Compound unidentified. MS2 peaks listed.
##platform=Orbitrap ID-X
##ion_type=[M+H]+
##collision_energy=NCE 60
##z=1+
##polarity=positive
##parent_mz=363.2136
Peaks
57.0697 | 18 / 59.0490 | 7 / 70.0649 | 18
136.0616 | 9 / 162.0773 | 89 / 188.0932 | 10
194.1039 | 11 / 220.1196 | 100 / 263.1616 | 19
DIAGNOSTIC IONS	136.0616 = protonated adenine, 57.0697 = butyl cation
FORMULA	C17H26N6O3
SMILES	c1nc(N2CCN(C(=O)OC(C)(C)C)CC2)c2ncn(CCOC)c2n1
